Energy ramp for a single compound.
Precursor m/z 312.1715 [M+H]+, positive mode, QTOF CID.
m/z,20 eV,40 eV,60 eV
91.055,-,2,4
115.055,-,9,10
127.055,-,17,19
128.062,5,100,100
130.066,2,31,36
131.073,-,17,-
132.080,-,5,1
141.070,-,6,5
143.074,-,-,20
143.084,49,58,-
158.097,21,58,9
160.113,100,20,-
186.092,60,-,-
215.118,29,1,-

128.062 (C10H8+) becomes the base peak at high energy, while 160.113 (C11H14N+) holds that role at low energy.
FRAGMENTS: 186.092 C12H12NO+; 160.113 C11H14N+; 158.097 C11H12N+; 143.074 C10H9N+; 131.073 C9H9N+; 130.066 C9H8N+; 128.062 C10H8+; 127.055 C10H7+
FORMULA: C18H21N3O2
SMILES: CCc1noc(C)c1NC(=O)N1Cc2ccccc2C2(CC2)C1
